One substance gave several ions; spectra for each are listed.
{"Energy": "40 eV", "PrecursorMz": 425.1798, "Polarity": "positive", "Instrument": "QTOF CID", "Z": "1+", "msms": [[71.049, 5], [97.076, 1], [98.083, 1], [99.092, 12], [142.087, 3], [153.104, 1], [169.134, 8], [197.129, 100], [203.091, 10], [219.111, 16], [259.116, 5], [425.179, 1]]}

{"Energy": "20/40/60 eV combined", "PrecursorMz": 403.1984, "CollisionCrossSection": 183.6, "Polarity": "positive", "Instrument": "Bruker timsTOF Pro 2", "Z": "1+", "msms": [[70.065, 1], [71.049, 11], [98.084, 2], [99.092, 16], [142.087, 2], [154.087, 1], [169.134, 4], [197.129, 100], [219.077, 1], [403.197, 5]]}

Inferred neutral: 402.1906 from 425.1798 as [M+Na]+; 402.1911 from 403.1984 as [M+H]+
{"formula": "C20H26N4O5", "fragments": "from the [M+H]+ precursor, 197.129 C10H17N2O2+; 169.134 C9H17N2O+; 99.092 C5H11N2+; 71.049 C4H7O+", "smiles": "C1COC(C(=O)N2CCN(Cc3nc(COc4ccc(OC)cc4)no3)CC2)C1"}
